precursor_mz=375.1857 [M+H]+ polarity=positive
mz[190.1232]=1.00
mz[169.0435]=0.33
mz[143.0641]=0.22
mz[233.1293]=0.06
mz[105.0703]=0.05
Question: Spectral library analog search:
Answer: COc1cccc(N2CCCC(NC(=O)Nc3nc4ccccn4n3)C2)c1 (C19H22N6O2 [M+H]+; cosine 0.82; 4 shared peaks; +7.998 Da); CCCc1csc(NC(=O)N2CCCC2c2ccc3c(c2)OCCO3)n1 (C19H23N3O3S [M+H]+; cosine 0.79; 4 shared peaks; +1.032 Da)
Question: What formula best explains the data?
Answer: C19H26N4O2S
Question: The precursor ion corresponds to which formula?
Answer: C19H27N4O2S+
Question: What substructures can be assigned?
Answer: tertiary amine; urea; benzene ring; morpholine; thiazole
Question: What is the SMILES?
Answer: CC(C)c1cnc(NC(=O)NC(CN2CCOCC2)c2ccccc2)s1
Question: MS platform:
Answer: Bruker timsTOF Pro 2
Question: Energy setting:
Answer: 40 eV
Question: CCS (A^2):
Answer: 196.0
